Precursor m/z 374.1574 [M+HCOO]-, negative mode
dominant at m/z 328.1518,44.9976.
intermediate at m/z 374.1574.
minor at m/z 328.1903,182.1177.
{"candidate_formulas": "C20H21F2NO (+0.2 ppm), C13H29FNO3PS (+0.7 ppm), C12H25F2N3O3S (+2.2 ppm), C15H19N7O2 (-2.5 ppm), C17H22F3NO2 (-3.2 ppm); 21 CHNOPSFCl formulas within 5 ppm", "formula": "C17H22F3NO2", "precursor_ion": "C18H23F3NO4-", "neutral_losses": "CH2O2 (formic acid from the adduct) to 328.1518", "groups": "amide, alcohol, benzene ring, trifluoromethyl", "smiles": "O=C(CC1CCCCC1)NCC(O)c1ccc(C(F)(F)F)cc1", "instrument": "Orbitrap ID-X", "collision_energy": "NCE 15%"}
